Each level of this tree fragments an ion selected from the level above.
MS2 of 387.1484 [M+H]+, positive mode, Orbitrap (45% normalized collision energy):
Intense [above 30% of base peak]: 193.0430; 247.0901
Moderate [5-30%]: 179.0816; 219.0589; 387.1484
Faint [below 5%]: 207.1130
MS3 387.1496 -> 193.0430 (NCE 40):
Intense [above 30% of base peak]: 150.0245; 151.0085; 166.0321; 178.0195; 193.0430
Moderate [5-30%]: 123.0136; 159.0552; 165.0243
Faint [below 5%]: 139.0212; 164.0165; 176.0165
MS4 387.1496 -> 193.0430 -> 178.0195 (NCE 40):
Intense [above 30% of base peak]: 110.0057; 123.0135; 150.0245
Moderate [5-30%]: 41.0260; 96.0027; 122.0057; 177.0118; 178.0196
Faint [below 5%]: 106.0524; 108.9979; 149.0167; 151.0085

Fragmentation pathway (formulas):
C19H23N4O3S+ -(C10H14N2O2)-> C9H9N2OS+ -(CH3)-> C8H6N2OS+
Neutral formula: C19H22N4O3S. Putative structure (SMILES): COc1ccc2sc(N3CCC(N4CC(=O)N(C5CC5)C4=O)CC3)nc2c1.
